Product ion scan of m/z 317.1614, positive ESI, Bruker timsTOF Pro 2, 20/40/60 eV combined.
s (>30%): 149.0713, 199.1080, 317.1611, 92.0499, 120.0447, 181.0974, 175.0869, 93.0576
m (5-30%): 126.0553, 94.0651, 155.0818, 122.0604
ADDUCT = [M+H]+
FORMULA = C16H20N4O3
SMILES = c1ncc(C)cc1C(=O)N1CC(N2CC(C(=O)NC)CC2=O)C1
NAME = N-methyl-1-[1-(5-methylpyridine-3-carbonyl)azetidin-3-yl]-5-oxopyrrolidine-3-carboxamide
